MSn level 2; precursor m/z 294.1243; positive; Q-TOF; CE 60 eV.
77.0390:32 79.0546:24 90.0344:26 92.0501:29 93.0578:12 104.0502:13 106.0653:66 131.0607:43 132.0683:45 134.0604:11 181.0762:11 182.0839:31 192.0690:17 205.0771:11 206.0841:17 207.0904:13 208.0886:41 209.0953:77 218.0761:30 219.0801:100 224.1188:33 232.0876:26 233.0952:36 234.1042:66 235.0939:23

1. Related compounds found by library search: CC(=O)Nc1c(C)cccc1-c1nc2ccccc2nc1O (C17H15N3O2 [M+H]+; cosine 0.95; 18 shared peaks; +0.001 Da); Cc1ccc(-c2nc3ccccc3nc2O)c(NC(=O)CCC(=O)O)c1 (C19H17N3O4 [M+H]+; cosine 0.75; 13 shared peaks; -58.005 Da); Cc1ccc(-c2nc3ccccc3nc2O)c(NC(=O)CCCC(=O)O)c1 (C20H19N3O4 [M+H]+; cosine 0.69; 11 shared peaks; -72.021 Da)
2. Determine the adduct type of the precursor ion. [M+H]+
3. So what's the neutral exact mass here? 293.1164
4. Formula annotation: C17H15N3O2
5. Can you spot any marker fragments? 77.0390 = phenyl
6. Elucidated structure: CC(=O)Nc1cc(C)ccc1-c1nc2ccccc2nc1O
